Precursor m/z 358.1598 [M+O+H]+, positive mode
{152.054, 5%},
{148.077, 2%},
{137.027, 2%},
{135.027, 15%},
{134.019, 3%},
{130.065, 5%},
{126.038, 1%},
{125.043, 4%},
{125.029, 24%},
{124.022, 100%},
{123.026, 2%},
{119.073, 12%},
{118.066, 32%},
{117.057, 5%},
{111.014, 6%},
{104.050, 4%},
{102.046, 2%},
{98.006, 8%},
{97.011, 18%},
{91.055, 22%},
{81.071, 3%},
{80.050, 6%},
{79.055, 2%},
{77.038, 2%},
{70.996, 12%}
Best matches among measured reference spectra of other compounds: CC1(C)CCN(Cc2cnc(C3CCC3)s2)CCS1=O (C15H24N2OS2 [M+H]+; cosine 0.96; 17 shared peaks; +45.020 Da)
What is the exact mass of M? 341.1562
Identify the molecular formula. C19H23N3OS
Peak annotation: 135.027 C8H7S+; 125.029 C6H7NS+; 124.022 C6H6NS+; 118.066 C8H8N+; 91.055 C7H7+
Do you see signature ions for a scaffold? 91.055 = benzyl/tropylium
Propose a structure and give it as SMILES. CNC(=O)C1Cc2ccccc2CN1Cc1cnc(C2CCC2)s1
MS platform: Bruker timsTOF Pro 2
Which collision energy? 60 eV
